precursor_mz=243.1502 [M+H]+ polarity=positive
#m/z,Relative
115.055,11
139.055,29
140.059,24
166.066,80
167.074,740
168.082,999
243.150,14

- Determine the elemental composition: C15H18N2O
- Structural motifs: alcohol, secondary amine, benzene ring, pyridine
- Predicted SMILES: C(CO)CNC(c1ccccc1)c1ccccn1
- Instrument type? Bruker timsTOF Pro 2
- CE: stepped 20/40/60 eV
